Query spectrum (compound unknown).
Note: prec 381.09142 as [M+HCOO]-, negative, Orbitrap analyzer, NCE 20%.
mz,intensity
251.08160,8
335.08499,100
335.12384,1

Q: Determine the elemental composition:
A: C19H16N2O2S
Q: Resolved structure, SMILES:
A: Cc1cccc(NC(=O)c2cccc(NC(=O)c3cccs3)c2)c1
Q: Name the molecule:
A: N-[3-(3-toluidinocarbonyl)phenyl]-2-thiophenecarboxamide
